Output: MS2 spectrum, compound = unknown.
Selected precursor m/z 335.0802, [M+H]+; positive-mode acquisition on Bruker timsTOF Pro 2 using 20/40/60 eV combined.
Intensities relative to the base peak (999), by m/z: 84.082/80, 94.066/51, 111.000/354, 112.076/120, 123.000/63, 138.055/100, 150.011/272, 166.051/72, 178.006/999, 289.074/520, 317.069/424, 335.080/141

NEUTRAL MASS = 334.0720
PRECURSOR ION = C16H16ClN2O4+
FRAGMENTS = 317.069 C16H14ClN2O3+; 289.074 C15H14ClN2O2+; 178.006 C9H5ClNO+; 150.011 C8H5ClN+; 138.055 C7H8NO2+; 112.076 C6H10NO+; 111.000 C6H4Cl+; 84.082 C5H10N+
NEUTRAL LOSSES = H2O (water) to 317.069, CH2O2 (formic acid (or H2O + CO)) to 289.074
DIAGNOSTIC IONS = 84.082 = tetrahydropyridinium (piperidine type)
FORMULA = C16H15ClN2O4
RDBE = 10
GROUPS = carboxylic acid, amide, benzene ring, piperidine, aryl chloride
SMILES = O=C(O)C1CCCN(C(=O)c2cc(-c3cccc(Cl)c3)no2)C1
